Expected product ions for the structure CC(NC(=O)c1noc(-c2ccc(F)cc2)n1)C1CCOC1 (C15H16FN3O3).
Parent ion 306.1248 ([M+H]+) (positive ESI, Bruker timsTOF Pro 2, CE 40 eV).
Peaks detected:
HIGH | 123.0244
MID | 79.0547, 81.0704, 95.0296
LOW | 69.0705, 99.0810, 163.0310, 191.0254
CCS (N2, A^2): 171.0
